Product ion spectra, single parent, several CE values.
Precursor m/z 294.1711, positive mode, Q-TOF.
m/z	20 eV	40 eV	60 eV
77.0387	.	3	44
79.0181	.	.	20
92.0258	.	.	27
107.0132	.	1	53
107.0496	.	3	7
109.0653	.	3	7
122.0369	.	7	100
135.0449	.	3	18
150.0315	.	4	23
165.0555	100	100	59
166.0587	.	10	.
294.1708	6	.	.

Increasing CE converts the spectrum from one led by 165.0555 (C9H9O3+) to one led by 122.0369 (C7H6O2+).
{"adduct": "[M+H]+", "fragments": "165.0555 C9H9O3+; 150.0315 C8H6O3+; 135.0449 C8H7O2+; 122.0369 C7H6O2+; 92.0258 C6H4O+; 79.0181 C5H3O+; 77.0387 C6H5+", "formula": "C16H23NO4", "smiles": "COc1ccc(C(=O)NC2CCCCC2OC)c(OC)c1"}
